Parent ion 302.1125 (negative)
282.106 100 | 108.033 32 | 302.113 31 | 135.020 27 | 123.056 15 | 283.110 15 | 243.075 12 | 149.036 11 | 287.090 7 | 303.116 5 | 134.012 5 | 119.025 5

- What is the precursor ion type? [M-H]-
- Neutral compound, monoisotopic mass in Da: 303.1195
- Elemental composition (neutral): C13H16F3N3O2
- Interpreted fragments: 287.090 C12H12F3N3O2-; 282.106 C13H14F2N3O2-; 243.075 C11H10F3N2O-; 149.036 C7H5N2O2-; 135.020 C6H3N2O2-; 134.012 C6H2N2O2-; 123.056 C6H7N2O-; 108.033 C5H4N2O-
- Output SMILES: c1(NC(=O)N2CCCC(C(F)(F)F)C2)ccc(OC)nc1
- Which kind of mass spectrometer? Bruker timsTOF Pro 2
- Which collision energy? 20/40/60 eV combined
- Collision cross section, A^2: 167.7
